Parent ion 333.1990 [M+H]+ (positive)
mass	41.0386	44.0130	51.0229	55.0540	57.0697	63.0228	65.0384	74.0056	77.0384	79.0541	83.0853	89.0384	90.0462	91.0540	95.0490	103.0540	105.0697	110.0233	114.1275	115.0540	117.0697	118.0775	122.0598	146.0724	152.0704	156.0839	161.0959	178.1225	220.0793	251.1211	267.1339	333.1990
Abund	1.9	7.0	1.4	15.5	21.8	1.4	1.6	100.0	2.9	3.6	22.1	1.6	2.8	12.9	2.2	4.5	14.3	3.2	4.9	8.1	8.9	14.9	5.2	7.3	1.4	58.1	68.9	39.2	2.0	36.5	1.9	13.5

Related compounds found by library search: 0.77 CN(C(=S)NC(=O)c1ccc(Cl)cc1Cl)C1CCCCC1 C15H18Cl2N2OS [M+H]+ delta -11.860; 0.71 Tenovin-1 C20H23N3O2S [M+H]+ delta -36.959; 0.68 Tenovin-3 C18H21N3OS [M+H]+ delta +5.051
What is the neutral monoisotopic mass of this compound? 332.1922
Identify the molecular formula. C19H28N2OS
Assign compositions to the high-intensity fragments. 251.1211 C13H19N2OS+; 178.1225 C11H16NO+; 161.0959 C11H13O+; 156.0839 C8H14NS+; 83.0853 C6H11+; 74.0056 C2H4NS+; 57.0697 C4H9+; 55.0540 C4H7+
Report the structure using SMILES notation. CN(C(=S)NC(=O)c1ccc(C(C)(C)C)cc1)C1CCCCC1
MS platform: Orbitrap ID-X, MSn scans merged into one pseudo-MS2
Which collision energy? merged NCE 20/30/40/60
